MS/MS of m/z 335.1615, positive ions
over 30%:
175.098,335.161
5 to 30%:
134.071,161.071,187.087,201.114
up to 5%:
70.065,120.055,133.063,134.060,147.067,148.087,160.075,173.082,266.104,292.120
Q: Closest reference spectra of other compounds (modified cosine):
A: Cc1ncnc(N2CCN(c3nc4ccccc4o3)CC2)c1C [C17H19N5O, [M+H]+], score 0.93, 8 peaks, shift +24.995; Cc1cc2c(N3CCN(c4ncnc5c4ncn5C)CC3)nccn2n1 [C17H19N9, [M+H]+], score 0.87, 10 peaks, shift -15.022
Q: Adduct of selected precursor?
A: [M+H]+
Q: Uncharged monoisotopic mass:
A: 334.1542
Q: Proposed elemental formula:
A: C18H18N6O
Q: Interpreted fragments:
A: 201.114 C11H13N4+; 187.087 C11H11N2O+; 175.098 C9H11N4+; 161.071 C9H9N2O+; 148.087 C8H10N3+; 134.071 C7H8N3+
Q: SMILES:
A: Cn1c(N2CCN(c3nc4ccccc4o3)CC2)nc2cccnc21
Q: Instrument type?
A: Orbitrap ID-X
Q: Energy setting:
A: NCE 20/45/60 merged
